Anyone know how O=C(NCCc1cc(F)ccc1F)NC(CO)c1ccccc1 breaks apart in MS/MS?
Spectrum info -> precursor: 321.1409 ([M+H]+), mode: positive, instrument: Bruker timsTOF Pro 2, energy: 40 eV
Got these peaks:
s (over 30%) at m/z 103.055 [C8H7+], 121.065 [C8H9O+], 141.051 [C8H7F2+].
m (5 to 30%) at m/z 77.039, 79.055, 91.055 [C7H7+], 93.070 [C7H9+], 101.039, 120.081 [C8H10N+], 121.045 [C8H6F+], 201.084 [C9H11F2N2O+].
w (up to 5%) at m/z 158.079 [C8H10F2N+].
CCS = 170.5
